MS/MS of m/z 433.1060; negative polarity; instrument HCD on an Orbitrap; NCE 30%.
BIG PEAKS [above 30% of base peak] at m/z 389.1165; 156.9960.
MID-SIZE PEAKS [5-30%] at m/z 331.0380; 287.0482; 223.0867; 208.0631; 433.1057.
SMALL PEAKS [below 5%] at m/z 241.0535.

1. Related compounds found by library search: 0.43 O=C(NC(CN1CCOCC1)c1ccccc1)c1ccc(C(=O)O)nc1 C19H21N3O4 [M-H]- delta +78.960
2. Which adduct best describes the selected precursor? [M-H]-
3. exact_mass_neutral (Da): 434.1148
4. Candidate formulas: C21H15FN6O4 (-1.4 ppm), C17H27F4O2PS2 (+1.5 ppm), C20H22N2O7S (-3.4 ppm), C15H25F2O10P (-4.8 ppm), C16H25Cl2N6O2P (-4.8 ppm); 138 CHNOPSFCl formulas within 5 ppm
5. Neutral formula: C20H22N2O7S
6. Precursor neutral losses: CO2 (carbon dioxide) to 389.1165
7. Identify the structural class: Benzenoids > Benzene and substituted derivatives > Benzoic acids and derivatives
8. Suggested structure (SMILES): CC(C)(C)C(=O)Oc1ccc(S(=O)(=O)Nc2ccccc2C(=O)NCC(=O)O)cc1
9. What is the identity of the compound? Sivelestat
